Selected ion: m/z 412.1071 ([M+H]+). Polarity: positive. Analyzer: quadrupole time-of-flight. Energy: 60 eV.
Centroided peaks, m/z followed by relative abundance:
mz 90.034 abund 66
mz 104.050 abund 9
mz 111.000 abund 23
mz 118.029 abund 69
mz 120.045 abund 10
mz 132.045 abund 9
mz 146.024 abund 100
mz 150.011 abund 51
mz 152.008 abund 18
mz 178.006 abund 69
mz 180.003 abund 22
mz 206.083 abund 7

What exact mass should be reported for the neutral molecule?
411.0986
Q: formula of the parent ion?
C21H19ClN3O4+
Which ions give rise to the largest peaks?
178.006 C9H5ClNO+, 150.011 C8H5ClN+, 146.024 C8H4NO2+, 132.045 C8H6NO+, 120.045 C7H6NO+, 118.029 C7H4NO+, 111.000 C6H4Cl+, 90.034 C6H4N+
Fragment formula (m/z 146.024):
C8H4NO2+
Neutral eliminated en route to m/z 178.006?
C12H14N2O3
Provide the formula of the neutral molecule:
C21H18ClN3O4
Unsaturation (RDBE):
14
Detected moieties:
amide; benzene ring; morpholine; aryl chloride
Annotation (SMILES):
O1CCN(C(=O)c2cccc(NC(=O)c3cc(-c4cccc(Cl)c4)no3)c2)CC1
